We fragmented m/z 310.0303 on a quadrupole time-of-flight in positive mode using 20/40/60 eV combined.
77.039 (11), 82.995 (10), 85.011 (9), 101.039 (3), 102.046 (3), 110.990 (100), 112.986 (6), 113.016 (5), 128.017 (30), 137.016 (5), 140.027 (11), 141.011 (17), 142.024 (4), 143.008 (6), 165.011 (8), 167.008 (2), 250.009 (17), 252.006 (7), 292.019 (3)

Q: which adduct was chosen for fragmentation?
[M+H]+
Neutral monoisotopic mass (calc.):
309.0226
Suggest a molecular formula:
C14H12ClNO3S
Annotated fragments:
250.009 C12H9ClNOS+, 165.011 C9H6ClO+, 140.027 C7H7ClN+, 128.017 C5H6NOS+, 110.990 C5H3OS+, 85.011 C4H5S+, 82.995 C4H3S+, 77.039 C6H5+
What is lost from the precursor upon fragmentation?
C2H4O2 (acetic acid) to 250.009
Peaks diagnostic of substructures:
77.039 = phenyl
Rings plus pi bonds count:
9
Identify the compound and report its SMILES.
N(C(=O)c1ccsc1)C(CC(=O)O)c1ccccc1Cl
